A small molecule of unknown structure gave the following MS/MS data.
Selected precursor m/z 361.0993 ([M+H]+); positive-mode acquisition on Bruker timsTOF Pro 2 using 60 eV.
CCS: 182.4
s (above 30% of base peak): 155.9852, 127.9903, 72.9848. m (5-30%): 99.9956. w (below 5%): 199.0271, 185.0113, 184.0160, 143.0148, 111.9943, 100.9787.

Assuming [M+H]+, what neutral mass results? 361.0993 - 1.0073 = 360.0920 Da.
Against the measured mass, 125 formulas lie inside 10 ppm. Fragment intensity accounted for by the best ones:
C15H19Cl2FN4O +0.1 ppm, 100%
C16H16F4N2OS +0.2 ppm, 100%
C13H20N4O4S2 -1.6 ppm, 100%
C15H21ClN2O4S +2.7 ppm, 100%
Candidates C15H21ClN2O4S and C13H20N4O4S2 share identical fragment coverage; final call C15H21ClN2O4S (+2.7 ppm, RDBE 6).
Diagnostic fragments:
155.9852 C6H3ClNO2+, loss of C9H19NO2S
127.9903 C5H3ClNO+, loss of C10H19NO3S
99.9956 C4H3ClN+, loss of C11H19NO4S
Bond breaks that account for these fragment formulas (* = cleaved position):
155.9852 *Oc1ncc(C(*)=O)cc1Cl
127.9903 *Oc1ncc(*)cc1Cl
We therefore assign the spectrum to CCOc1ncc(C(=O)N2CCC(S(=O)(=O)CC)CC2)cc1Cl, a compound of formula C15H21ClN2O4S.
